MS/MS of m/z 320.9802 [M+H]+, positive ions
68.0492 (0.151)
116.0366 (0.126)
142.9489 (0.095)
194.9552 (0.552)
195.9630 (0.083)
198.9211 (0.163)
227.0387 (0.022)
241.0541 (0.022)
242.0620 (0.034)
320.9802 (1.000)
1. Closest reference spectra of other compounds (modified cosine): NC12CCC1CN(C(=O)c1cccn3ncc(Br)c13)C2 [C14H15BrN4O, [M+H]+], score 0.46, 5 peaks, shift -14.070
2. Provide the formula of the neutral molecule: C12H9BrN4S
3. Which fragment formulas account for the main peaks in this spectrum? 242.0620 C12H10N4S+
4. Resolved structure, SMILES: Brc1ccc(-c2nn3c(C4CC4)nnc3s2)cc1
5. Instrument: Orbitrap ID-X
6. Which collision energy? merged NCE 20/45/60
